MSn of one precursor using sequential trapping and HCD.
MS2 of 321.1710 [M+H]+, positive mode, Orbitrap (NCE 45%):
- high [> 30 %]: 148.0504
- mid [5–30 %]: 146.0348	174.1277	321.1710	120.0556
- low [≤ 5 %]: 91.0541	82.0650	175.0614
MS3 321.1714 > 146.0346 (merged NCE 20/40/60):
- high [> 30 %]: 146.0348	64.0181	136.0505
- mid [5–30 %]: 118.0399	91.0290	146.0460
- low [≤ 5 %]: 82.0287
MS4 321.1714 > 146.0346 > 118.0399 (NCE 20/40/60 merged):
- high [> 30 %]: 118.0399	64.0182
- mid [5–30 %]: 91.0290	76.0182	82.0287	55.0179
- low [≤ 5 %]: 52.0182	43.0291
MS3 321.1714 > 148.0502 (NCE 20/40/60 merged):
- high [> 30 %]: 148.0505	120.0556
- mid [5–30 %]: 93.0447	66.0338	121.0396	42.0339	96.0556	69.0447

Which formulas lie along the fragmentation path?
C19H21N4O+ -(C12H17N)-> C7H4N3O+ -(CO)-> C6H4N3+
C19H21N4O+ -(C12H15N)-> C7H6N3O+
Formula: C19H20N4O
Smiles: n1c[nH]c2cc(C(=O)N3CCC(c4ccccc4)C(C)C3)cnc12
